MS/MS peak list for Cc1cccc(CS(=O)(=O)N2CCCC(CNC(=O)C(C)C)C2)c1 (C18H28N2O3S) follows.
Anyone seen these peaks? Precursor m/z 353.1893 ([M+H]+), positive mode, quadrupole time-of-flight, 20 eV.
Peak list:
[
96.082,36
105.070,304
183.150,28
213.106,152
231.117,37
289.229,1000
]
Ion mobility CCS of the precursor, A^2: 182.9
